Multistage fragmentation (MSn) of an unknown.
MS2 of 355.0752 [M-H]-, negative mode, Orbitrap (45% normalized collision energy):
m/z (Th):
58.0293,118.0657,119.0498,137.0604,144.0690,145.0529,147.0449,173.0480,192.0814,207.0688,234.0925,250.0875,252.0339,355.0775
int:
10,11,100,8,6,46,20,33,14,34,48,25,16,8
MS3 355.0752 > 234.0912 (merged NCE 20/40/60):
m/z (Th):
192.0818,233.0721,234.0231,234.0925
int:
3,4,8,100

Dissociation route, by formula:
C18H15N2O4S- -(C2H3NO3S)-> C16H12NO-
{"formula": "C18H16N2O4S", "smiles": "CC(=O)NS(=O)(=O)c1ccc(-c2c(-c3ccccc3)noc2C)cc1"}
